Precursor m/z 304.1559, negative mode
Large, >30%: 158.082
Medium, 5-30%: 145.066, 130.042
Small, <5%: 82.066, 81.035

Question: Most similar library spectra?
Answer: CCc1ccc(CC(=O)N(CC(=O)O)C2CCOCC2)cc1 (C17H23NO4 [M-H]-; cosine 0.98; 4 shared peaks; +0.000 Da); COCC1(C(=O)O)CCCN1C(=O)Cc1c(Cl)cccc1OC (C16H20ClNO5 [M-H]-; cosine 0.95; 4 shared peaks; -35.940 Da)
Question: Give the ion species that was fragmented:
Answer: [M-H]-
Question: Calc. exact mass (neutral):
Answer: 305.1627
Question: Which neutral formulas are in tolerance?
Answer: C17H23NO4 (+1.5 ppm), C15H25F2NOS (+2.2 ppm), C18H19N5 (-2.8 ppm), C15H28FNS2 (-5.1 ppm), C17H24ClN3 (-8.8 ppm); 18 CHNOPSFCl formulas within 10 ppm
Question: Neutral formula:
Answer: C17H23NO4
Question: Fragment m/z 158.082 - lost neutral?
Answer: C10H10O
Question: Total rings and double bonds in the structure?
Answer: 7
Question: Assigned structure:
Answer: Cc1ccc(C)c(CC(=O)N(CC(=O)O)C2CCOCC2)c1
Question: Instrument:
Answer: Bruker timsTOF Pro 2
Question: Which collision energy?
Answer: 60 eV
Question: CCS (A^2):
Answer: 191.0
